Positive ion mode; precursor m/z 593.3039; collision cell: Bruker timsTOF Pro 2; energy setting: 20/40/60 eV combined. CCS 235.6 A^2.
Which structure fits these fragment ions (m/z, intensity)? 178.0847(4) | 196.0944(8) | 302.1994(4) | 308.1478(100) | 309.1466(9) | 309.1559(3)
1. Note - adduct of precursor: [2M+Na]+
2. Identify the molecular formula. C14H23NO5
3. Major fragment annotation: 308.1478 C14H23NNaO5+, 196.0944 C8H15NNaO3+, 178.0847 C8H13NNaO2+
4. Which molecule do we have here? 3-[1-(oxan-3-yl)-N-[(oxolan-2-yl)methyl]formamido]propanoic acid
5. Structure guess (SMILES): O=C(O)CCN(CC1CCCO1)C(=O)C1CCCOC1
